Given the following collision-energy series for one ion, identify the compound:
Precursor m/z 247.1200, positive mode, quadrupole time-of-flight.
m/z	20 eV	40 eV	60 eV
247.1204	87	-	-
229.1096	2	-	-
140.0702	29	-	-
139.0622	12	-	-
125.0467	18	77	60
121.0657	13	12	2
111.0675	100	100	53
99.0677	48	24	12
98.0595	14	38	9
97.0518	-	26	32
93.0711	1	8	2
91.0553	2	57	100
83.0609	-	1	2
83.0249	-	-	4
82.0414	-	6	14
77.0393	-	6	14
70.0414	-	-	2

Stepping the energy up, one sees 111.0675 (C4H7N4+) lose its lead to 91.0553 (C7H7+).
The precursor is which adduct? [M+H]+. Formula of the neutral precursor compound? C12H14N4O2. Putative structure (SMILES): Cc1ccc(OCC(=O)Nc2nncn2C)cc1.
